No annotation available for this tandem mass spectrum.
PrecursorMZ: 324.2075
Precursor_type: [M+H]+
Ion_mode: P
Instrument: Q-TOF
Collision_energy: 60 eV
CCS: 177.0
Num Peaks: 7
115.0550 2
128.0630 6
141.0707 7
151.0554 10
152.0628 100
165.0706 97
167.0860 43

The [M+H]+ assignment implies a neutral mass of 324.2075 - 1.0073 = 323.2002 Da.
Of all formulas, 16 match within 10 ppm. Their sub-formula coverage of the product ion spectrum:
C20H25N3O +1.4 ppm, 100%
C10H23F2N9O +2.7 ppm, 62%
C12H29N5O3S +3.4 ppm, 53%
C13H22FN9 +6.2 ppm, 44%
Given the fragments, C20H25N3O is the most plausible formula (+1.4 ppm; RDBE 10).
Fragment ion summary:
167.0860 C13H11+, loss of C7H15N3O
165.0706 C13H9+, loss of C7H17N3O
141.0707 C11H9+, loss of C9H17N3O
128.0630 C10H8+, loss of C10H18N3O
Confirmed: CC(C(N)=O)N1CCN(C(c2ccccc2)c2ccccc2)CC1 (C20H25N3O).
